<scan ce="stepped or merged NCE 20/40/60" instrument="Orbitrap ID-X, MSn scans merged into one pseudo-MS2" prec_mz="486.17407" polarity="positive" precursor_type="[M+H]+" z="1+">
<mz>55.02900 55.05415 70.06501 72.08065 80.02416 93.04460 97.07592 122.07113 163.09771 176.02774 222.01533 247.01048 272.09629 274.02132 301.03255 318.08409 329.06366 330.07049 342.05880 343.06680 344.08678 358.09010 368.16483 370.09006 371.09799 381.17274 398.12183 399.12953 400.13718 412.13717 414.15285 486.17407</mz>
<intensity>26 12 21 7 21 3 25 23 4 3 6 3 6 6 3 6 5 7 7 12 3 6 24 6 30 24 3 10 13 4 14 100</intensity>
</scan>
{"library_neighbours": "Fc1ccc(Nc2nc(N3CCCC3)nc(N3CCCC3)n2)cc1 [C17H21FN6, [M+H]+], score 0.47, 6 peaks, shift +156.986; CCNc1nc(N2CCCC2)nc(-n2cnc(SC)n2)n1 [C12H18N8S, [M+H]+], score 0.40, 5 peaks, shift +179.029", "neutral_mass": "485.1668", "formula": "C22H27N7O2S2", "fragments": "414.15285 C19H24N7S2+, 400.13718 C18H22N7S2+, 370.09006 C16H16N7S2+, 368.16483 C18H22N7S+, 342.05880 C14H12N7S2+, 72.08065 C4H10N+, 70.06501 C4H8N+, 55.05415 C4H7+", "diagnostic_ions": "70.06501 = pyrrolinium (proline/pyrrolidine immonium)", "smiles": "CCOC(=O)CSc1nc2ccc(Nc3nc(N4CCCC4)nc(N4CCCC4)n3)cc2s1"}
